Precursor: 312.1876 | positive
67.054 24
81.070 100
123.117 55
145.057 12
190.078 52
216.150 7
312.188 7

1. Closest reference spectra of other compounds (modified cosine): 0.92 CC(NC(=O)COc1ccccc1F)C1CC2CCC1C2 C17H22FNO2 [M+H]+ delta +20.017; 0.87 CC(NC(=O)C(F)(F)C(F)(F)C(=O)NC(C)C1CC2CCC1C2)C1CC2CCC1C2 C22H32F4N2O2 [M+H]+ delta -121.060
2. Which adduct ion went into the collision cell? [M+H]+
3. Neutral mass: 311.1809
4. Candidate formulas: C16H23F2N3O (-1.9 ppm), C9H20F3N9 (+3.0 ppm), C11H26FN5O2S (+3.9 ppm), C11H21N9O2 (-4.8 ppm); 10 CHNOPSFCl formulas within 5 ppm
5. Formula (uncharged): C16H23F2N3O
6. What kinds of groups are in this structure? amide; pyrazole
7. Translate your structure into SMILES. Cc1cc(C(F)F)nn1CC(=O)NC(C)C1CC2CCC1C2
8. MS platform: Orbitrap ID-X
9. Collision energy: NCE 30
